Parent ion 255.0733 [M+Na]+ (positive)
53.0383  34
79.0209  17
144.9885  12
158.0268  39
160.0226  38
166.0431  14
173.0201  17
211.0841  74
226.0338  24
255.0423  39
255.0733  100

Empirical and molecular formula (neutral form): C12H12N2O3
For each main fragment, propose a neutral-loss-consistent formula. 226.0338 C10H7N2NaO3+; 211.0841 C11H12N2NaO+
Neutral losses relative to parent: CO2 (carbon dioxide) to 211.0841
How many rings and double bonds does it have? 8
Propose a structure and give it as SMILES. COc1ccc(C)cc1-n1cnc(C(=O)O)c1
Identify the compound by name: 1-(2-methoxy-5-methylphenyl)-1H-imidazole-4-carboxylic acid
Instrument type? Orbitrap ID-X
Collision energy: NCE 20/30/60 merged
